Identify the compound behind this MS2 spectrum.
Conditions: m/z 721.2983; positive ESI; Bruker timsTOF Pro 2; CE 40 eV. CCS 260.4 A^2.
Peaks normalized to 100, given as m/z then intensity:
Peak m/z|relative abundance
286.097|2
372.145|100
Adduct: [2M+Na]+
What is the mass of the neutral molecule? 349.1539
What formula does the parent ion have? C38H38N10NaO4+
Best-fit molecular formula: C19H19N5O2
Total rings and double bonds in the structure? 13
Identify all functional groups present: aniline nitrogen, urea, benzene ring
SMILES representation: O=C1NCCN1Cc1ccccc1NCc1nnc(-c2ccccc2)o1
Title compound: 1-[(2-{[(5-phenyl-1,3,4-oxadiazol-2-yl)methyl]amino}phenyl)methyl]imidazolidin-2-one
